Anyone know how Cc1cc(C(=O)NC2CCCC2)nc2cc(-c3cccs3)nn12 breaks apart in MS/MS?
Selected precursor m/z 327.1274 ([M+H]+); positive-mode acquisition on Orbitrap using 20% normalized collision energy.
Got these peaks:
327.1272; 999 / 259.0646; 907 / 241.0541; 192 / 232.0538; 62
